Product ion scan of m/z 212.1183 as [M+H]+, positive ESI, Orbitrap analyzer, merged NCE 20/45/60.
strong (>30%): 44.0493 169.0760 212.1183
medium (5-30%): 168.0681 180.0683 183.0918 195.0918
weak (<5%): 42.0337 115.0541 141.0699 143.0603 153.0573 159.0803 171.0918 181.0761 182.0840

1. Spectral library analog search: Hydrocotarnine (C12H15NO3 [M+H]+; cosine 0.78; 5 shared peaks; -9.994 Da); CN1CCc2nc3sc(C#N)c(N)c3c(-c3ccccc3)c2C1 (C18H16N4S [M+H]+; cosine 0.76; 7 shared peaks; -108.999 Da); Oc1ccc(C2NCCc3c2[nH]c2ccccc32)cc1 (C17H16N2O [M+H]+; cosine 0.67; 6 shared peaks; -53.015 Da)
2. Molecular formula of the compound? C13H13N3
3. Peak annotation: 195.0918 C13H11N2+, 183.0918 C12H11N2+, 169.0760 C11H9N2+, 168.0681 C11H8N2+, 44.0493 C2H6N+
4. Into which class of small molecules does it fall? Organoheterocyclic compounds > Benzazepines
5. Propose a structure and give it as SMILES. c1cnc2cc3c(cc2n1)C1CNCC3C1
6. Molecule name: Varenicline
